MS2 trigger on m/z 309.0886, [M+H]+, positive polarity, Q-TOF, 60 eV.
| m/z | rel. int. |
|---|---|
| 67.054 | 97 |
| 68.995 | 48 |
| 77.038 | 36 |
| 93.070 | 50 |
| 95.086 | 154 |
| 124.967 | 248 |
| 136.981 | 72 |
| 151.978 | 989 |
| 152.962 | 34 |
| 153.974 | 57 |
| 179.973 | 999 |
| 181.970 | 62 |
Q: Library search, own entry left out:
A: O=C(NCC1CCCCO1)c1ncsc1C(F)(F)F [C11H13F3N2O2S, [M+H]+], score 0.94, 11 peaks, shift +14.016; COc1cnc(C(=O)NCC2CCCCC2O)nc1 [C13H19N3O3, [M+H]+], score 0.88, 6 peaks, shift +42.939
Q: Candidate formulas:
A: C20H11F3 (+0.1 ppm), C12H15F3N2O2S (+2.2 ppm), C9H13F5N2O4 (+5.8 ppm), C14H22ClFS2 (-7.2 ppm), C10H19ClF2O6 (-8.1 ppm); 62 CHNOPSFCl formulas within 10 ppm
Q: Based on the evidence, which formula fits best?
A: C12H15F3N2O2S
Q: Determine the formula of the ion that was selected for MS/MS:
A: C12H16F3N2O2S+
Q: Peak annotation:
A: 179.973 C5HF3NOS+, 151.978 C4HF3NS+, 95.086 C7H11+
Q: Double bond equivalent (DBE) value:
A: 5
Q: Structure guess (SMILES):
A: s1cnc(C(=O)NCC2CCCCC2O)c1C(F)(F)F
Q: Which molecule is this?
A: N-{[(1R,2S)-2-hydroxycyclohexyl]methyl}-5-(trifluoromethyl)-1,3-thiazole-4-carboxamide
